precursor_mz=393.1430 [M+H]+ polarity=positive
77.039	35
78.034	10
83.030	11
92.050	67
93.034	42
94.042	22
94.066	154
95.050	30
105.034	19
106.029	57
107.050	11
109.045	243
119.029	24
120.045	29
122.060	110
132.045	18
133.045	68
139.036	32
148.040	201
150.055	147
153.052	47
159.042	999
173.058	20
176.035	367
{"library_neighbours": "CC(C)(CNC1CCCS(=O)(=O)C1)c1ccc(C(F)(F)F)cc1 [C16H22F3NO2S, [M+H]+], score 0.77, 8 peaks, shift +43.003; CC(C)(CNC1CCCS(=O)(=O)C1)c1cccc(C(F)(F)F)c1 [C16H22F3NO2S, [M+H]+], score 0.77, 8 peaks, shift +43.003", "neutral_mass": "392.1348", "formula": "C20H19F3N2O3", "diagnostic_ions": "77.039 = phenyl", "smiles": "CC(C)(CNC(=O)c1ccc2c(c1)NC(=O)CO2)c1ccc(C(F)(F)F)cc1", "instrument": "Bruker timsTOF Pro 2", "collision_energy": "60 eV", "ccs": "189.2"}
